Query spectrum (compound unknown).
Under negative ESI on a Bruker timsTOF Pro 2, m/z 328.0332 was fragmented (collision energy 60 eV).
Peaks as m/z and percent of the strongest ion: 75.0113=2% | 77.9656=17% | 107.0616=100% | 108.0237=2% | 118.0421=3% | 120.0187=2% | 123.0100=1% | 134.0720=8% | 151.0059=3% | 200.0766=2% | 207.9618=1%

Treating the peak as [M-H]- leaves a neutral of 328.0332 + 1.0073 = 329.0405 Da.
Elemental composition C13H13ClFN3O2S (+1.1 ppm, RDBE 8), picked from 89 formulas within 10 ppm.
Given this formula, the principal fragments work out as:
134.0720 C7H8N3-, loss of C6H4ClFO2S
107.0616 C6H7N2-, loss of C7H5ClFNO2S
77.9656 NO2S-, loss of C13H12ClFN2
Best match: 5-(2-chloro-5-fluorobenzenesulfonyl)-7-methyl-2H,4H,5H,6H,7H-pyrazolo[4,3-c]pyridine (C13H13ClFN3O2S), SMILES N1(S(=O)(=O)c2cc(F)ccc2Cl)Cc2c[nH]nc2C(C)C1
